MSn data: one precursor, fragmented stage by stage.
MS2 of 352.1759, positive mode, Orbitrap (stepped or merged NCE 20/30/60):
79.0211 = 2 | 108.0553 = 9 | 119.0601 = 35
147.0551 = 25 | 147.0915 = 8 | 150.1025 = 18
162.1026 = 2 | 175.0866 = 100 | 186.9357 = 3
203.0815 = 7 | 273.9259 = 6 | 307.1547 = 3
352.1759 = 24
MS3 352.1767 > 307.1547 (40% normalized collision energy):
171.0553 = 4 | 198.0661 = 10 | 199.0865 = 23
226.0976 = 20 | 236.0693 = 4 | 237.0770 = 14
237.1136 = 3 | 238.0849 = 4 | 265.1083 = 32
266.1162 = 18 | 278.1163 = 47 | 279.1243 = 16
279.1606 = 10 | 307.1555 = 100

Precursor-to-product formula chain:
C19H22N5O2+ -(CH3NO)-> C18H19N4O+
Question: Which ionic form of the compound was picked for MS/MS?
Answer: [M+H]+
Question: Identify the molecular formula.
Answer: C19H21N5O2
Question: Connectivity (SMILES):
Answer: CCn1c(=O)n(CC(=O)Nc2cnc(CC3CC3)nc2)c2ccccc21
